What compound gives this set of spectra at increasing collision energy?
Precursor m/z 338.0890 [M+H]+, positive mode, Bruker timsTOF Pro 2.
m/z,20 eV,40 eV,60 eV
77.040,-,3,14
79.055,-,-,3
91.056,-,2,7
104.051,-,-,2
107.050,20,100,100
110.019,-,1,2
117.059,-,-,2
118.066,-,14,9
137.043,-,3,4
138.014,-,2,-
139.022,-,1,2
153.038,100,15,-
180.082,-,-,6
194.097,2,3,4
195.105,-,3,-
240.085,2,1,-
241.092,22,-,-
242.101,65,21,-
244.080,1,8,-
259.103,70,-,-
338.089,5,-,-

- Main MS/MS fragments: 259.103 C15H17NOS+; 242.101 C15H16NS+; 153.038 C8H9OS+; 118.066 C8H8N+; 77.040 C6H5+
- Best-fit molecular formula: C16H19NO3S2
- Enter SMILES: CN(Cc1ccc(S(C)=O)cc1)c1ccccc1S(C)(=O)=O
